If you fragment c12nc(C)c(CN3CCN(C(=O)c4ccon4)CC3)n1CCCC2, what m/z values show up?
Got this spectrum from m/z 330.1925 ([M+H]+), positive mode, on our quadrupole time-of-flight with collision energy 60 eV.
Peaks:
137.108 100 C8H13N2+
149.108 71 C9H13N2+
109.076 41 C6H9N2+
95.061 22 C5H7N2+
96.068 16 C5H8N2+
121.076 13 C7H9N2+
96.009 9 C4H2NO2+
162.103 8 C9H12N3+
165.066 8 C8H9N2O2+
135.092 5 C8H11N2+
139.051 5 C6H7N2O2+
108.069 5 C6H8N2+
134.084 4 C8H10N2+
190.134 4 C11H16N3+
163.123 4 C10H15N2+
107.061 2 C6H7N2+
83.061 2 C4H7N2+
123.091 2 C7H11N2+
98.084 2 C5H10N2+
